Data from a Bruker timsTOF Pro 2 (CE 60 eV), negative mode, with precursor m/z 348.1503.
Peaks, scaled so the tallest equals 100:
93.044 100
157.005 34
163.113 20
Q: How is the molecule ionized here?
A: [M-H]-
Q: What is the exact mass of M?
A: 349.1572
Q: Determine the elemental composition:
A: C16H23N5O2S
Q: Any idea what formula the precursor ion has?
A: C16H22N5O2S-
Q: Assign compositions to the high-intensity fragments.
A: 93.044 C5H5N2-
Q: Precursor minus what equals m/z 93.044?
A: C11H17N3O2S
Q: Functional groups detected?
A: sulfonamide; pyridine; piperidine
Q: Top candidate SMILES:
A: CC(C)c1nc(CC2CCN(S(=O)(=O)c3cccnc3)CC2)n[nH]1
Q: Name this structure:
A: 3-[(4-{[5-(propan-2-yl)-1H-1,2,4-triazol-3-yl]methyl}piperidin-1-yl)sulfonyl]pyridine
